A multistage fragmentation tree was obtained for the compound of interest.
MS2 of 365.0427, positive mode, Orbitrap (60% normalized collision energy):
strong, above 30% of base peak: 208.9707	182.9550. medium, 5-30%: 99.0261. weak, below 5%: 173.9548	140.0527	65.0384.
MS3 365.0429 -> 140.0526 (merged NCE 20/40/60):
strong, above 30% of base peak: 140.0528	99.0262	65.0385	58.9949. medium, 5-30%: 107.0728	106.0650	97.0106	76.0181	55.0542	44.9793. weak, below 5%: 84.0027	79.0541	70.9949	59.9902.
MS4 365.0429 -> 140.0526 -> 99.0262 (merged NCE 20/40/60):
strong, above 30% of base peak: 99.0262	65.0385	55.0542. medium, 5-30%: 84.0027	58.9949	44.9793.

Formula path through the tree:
C15H18BrN4S+ -(C8H8BrN3)-> C7H10NS+ -(C2H3N)-> C5H7S+
ADDUCT: [M+H]+
FORMULA: C15H17BrN4S
SMILES: Cc1nc(C)c(CCNCc2cn3ccc(Br)cc3n2)s1
